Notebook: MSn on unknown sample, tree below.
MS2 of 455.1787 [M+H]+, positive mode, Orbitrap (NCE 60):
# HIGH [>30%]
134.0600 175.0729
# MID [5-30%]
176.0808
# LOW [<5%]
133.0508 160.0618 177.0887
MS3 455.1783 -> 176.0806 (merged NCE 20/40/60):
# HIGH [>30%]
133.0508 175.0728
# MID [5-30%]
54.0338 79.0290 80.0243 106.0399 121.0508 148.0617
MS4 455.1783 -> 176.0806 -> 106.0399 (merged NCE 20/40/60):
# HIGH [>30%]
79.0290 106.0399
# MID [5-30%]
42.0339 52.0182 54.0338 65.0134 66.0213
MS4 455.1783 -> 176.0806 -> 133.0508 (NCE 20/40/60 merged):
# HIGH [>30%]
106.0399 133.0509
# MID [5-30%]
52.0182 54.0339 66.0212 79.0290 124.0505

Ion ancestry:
C20H23N8O5+ -(C13H15N2O5)-> C7H8N6+ -(CH3N2)-> C6H5N4+
{"formula": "C20H22N8O5", "smiles": "CN(Cc1cnc2nc(N)nc(N)c2n1)c1ccc(C(=O)NC(CCC(=O)O)C(=O)O)cc1", "name": "methotrexate"}
